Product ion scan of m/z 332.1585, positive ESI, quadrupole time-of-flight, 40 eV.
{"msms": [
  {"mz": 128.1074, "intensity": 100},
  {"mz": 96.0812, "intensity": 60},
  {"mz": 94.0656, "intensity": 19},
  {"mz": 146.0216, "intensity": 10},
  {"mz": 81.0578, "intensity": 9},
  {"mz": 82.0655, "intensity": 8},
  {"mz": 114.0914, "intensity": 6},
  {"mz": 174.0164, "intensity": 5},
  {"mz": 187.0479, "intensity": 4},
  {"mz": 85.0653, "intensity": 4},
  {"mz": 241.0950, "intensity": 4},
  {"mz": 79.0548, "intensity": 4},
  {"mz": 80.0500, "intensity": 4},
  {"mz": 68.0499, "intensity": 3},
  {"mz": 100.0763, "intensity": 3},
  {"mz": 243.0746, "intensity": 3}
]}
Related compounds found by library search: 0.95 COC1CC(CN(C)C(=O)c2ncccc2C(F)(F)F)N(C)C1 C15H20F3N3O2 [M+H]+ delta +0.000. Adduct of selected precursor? [M+H]+. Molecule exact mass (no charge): 331.1508. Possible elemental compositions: C15H20F3N3O2 (+1.4 ppm), C10H23F2N5O3S (+6.8 ppm), C21H18FN3 (+8.3 ppm); 43 CHNOPSFCl formulas within 10 ppm. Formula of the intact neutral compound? C15H20F3N3O2. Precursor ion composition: C15H21F3N3O2+. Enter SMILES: COC1CC(CN(C)C(=O)c2ccc(C(F)(F)F)cn2)N(C)C1.
